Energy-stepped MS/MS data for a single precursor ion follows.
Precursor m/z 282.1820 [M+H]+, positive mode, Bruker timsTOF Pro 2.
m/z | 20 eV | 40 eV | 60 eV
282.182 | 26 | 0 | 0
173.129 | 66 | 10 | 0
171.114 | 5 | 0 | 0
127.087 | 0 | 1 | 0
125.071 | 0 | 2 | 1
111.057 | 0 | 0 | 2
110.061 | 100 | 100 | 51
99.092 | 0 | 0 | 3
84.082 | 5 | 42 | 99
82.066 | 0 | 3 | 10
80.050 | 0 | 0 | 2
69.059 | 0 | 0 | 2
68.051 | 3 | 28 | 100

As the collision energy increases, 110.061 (C6H8NO+) gives way to 68.051 (C4H6N+) as the dominant ion.
{"fragments": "173.129 C8H17N2O2+, 110.061 C6H8NO+, 84.082 C5H10N+, 82.066 C5H8N+, 68.051 C4H6N+", "formula": "C14H23N3O3", "smiles": "CCOC(=O)NC1CCCN(Cc2c(C)noc2C)C1"}
